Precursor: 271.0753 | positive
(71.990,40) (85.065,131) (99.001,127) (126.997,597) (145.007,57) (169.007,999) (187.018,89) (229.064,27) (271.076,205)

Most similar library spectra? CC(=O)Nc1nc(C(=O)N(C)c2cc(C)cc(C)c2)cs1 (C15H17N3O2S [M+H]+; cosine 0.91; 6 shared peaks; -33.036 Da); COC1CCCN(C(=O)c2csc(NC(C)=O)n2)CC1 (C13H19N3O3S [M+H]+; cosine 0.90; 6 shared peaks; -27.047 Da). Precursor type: [M+H]+. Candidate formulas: C10H12FN4O2P (-0.6 ppm), C11H14N2O4S (+2.2 ppm), C14H11ClN4 (+3.0 ppm), C12H7FN6O (+5.5 ppm), C12H15O5P (+8.6 ppm); 38 CHNOPSFCl formulas within 10 ppm. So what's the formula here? C11H14N2O4S. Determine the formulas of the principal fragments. 169.007 C6H5N2O2S+; 126.997 C4H3N2OS+; 85.065 C5H9O+. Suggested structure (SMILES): s1cc(C(=O)OCC2(C)COC2)nc1NC(C)=O. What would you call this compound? (3-methyloxetan-3-yl)methyl 2-acetamido-1,3-thiazole-4-carboxylate. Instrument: Bruker timsTOF Pro 2. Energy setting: stepped 20/40/60 eV. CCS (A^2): 156.1.
